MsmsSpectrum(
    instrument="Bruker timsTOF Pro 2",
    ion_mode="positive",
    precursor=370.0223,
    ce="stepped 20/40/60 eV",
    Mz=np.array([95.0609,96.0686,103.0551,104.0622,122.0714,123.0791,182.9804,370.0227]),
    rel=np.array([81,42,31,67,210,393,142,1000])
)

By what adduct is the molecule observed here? [M+H]+. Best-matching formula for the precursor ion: C14H17BrN3O2S+. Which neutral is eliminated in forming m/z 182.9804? C6H9N3O2S. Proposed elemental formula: C14H16BrN3O2S. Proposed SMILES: c1(S(=O)(=O)N2CCCc3n[nH]cc32)cc(C)c(Br)cc1C.
